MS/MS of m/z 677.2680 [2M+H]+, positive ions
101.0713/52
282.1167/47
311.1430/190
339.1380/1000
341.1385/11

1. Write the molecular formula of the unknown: C16H22N2O4S
2. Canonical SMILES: CC(C)(C)c1ccc(S(=O)(=O)CC(=O)N2CCNC(=O)C2)cc1
3. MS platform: Bruker timsTOF Pro 2
4. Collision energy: 40 eV
5. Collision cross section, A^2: 254.1
